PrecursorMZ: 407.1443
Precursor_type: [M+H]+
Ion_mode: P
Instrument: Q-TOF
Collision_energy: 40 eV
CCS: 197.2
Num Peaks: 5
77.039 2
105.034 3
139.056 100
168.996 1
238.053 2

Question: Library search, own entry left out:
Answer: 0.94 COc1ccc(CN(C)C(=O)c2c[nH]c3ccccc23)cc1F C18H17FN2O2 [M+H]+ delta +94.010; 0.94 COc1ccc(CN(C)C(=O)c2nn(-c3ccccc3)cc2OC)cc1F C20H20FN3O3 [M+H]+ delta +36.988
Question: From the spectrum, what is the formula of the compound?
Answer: C20H23FN2O4S
Question: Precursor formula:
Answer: C20H24FN2O4S+
Question: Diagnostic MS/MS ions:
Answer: 105.034 = benzoyl
Question: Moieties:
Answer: amide, methoxy, sulfonamide, benzene ring, pyrrolidine, aryl fluoride
Question: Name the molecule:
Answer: N-[(3-fluoro-4-methoxyphenyl)methyl]-N-methyl-3-(pyrrolidine-1-sulfonyl)benzamide
Question: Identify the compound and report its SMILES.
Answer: COc1ccc(CN(C)C(=O)c2cccc(S(=O)(=O)N3CCCC3)c2)cc1F
